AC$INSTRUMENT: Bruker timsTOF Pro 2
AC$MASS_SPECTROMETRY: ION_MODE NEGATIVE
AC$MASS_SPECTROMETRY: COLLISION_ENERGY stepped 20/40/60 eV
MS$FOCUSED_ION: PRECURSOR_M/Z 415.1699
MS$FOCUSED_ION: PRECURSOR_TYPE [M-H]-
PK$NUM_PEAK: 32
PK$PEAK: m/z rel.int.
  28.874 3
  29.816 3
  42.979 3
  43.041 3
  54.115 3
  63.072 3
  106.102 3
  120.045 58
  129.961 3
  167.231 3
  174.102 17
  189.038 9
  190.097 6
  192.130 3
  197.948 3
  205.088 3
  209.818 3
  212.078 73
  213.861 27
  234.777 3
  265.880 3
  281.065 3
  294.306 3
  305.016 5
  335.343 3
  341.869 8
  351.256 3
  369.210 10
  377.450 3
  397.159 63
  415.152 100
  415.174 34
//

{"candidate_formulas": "C22H28N2O4S (+0.5 ppm), C17H23F3N6O3 (-2.9 ppm), C23H29FN2S2 (+3.7 ppm), C17H25F5N2O4 (+9.0 ppm); 138 CHNOPSFCl formulas within 10 ppm", "formula": "C22H28N2O4S", "fragments": "397.159 C22H25N2O3S-; 212.078 C10H14NO2S-", "neutral_losses": "H2O (water) to 397.159", "smiles": "CC(C)CNS(=O)(=O)c1ccc(CNC(=O)C2(O)CCc3ccccc3C2)cc1", "name": "2-hydroxy-N-({4-[(2-methylpropyl)sulfamoyl]phenyl}methyl)-1,2,3,4-tetrahydronaphthalene-2-carboxamide"}
